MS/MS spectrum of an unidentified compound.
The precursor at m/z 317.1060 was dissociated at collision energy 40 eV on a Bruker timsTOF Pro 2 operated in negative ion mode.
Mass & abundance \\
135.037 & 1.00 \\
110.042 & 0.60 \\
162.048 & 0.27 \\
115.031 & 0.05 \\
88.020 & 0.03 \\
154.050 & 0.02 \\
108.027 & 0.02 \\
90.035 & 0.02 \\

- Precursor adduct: [M-H]-
- Suggest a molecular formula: C15H15FN4O3
- Suggested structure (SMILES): O=C(NC1CCC(C(=O)O)C1)c1cnn(-c2ccc(F)cc2)n1
- Which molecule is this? 3-[2-(4-fluorophenyl)-2H-1,2,3-triazole-4-amido]cyclopentane-1-carboxylic acid
